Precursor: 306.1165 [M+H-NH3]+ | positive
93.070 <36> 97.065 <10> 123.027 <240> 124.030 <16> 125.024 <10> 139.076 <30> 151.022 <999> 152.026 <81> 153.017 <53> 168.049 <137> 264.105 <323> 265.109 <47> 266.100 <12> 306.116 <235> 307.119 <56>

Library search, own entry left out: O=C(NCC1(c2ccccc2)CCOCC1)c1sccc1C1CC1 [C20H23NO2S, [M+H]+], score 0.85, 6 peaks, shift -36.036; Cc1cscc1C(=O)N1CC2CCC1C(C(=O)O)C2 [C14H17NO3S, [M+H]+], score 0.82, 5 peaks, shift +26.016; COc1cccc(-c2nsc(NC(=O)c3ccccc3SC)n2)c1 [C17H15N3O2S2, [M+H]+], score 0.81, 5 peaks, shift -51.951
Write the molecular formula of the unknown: C16H22N2O3S
Which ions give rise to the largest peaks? 264.105 C14H18NO2S+, 168.049 C8H10NOS+, 151.022 C8H7OS+, 123.027 C7H7S+, 93.070 C7H9+
SMILES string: C1CC(C(CC(N)=O)NC(=O)c2sccc2C2CC2)CCO1
Which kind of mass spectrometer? Bruker timsTOF Pro 2
Which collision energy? 20 eV
CCS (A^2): 167.1
